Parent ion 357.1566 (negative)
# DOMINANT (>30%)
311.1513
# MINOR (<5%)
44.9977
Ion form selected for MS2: [M+HCOO]-. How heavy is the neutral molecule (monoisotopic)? 312.1586. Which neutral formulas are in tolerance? C13H25FO7 (-0.1 ppm), C17H20N4O2 (-0.7 ppm), C17H28OS2 (+0.8 ppm), C9H24N6O4S (+1.4 ppm), C12H20F4N4O (+3.4 ppm); 17 CHNOPSFCl formulas within 5 ppm. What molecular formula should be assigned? C17H20N4O2. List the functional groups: urea; benzene ring; morpholine; pyrrolidine; pyrazole. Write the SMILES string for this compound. O=C(Nc1cccc(Cn2cccn2)c1)N1C2CCC1COC2. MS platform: Orbitrap ID-X. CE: NCE 20.
